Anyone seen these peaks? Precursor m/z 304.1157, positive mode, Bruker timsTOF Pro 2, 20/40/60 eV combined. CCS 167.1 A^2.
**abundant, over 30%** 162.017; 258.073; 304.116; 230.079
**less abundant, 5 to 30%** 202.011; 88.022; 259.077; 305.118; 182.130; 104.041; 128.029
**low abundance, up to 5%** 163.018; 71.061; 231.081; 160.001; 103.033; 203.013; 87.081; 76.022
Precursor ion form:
[M+H]+
Formula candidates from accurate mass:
C7H16F3N7OS (-1.6 ppm), C12H21N3O2S2 (+3.0 ppm), C12H15F6NO (+8.7 ppm); 40 CHNOPSFCl formulas within 10 ppm
Molecular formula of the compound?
C12H21N3O2S2
Calculate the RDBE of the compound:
4
Structure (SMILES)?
CCOC(=O)C(Sc1nnc(N(C)C)s1)C(C)(C)C
